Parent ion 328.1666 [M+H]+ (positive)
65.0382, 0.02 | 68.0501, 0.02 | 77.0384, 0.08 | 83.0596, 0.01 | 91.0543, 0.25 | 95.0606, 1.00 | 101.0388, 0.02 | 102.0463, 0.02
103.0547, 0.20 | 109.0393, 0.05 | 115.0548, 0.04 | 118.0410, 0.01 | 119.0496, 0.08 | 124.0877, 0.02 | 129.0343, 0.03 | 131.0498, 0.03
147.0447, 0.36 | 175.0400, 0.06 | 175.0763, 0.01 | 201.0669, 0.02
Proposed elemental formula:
C18H21N3O3
Fragment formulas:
175.0400 C10H7O3+, 147.0447 C9H7O2+, 119.0496 C8H7O+, 115.0548 C9H7+, 103.0547 C8H7+, 95.0606 C5H7N2+, 91.0543 C7H7+, 77.0384 C6H5+
Structure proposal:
CCOc1cccc2c1OCC(C(=O)N(C)Cc1cnn(C)c1)=C2
Instrument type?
Bruker timsTOF Pro 2
Which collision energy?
60 eV
Collision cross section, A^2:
187.7
